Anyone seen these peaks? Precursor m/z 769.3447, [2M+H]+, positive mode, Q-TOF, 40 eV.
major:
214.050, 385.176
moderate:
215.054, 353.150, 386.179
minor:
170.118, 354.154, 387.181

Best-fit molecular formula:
C21H24N2O5
MS2 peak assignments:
385.176 C21H25N2O5+; 353.150 C20H21N2O4+; 214.050 C12H8NO3+
Suggested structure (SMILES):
COC(=O)C1CCN(C(=O)c2cccc(NC(=O)c3ccco3)c2)C1C(C)C
What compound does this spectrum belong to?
methyl (2S,3S)-1-[3-(furan-2-amido)benzoyl]-2-(propan-2-yl)pyrrolidine-3-carboxylate
